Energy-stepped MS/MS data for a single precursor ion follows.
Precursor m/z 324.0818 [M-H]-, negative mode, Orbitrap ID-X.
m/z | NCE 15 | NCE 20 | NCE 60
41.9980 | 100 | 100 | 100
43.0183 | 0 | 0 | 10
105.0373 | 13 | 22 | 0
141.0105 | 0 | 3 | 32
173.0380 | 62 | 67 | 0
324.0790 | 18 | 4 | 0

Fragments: 105.0373 C4H9OS-, 41.9980 CNO-
Formula: C14H16FN3O3S
Smiles: CCOCCSc1nnc(CNC(=O)c2ccc(F)cc2)o1
